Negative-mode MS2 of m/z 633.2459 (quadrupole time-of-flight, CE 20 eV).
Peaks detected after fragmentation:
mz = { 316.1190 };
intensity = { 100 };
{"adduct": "[2M-H]-", "formula": "C17H19NO5", "rdbe": "9"}
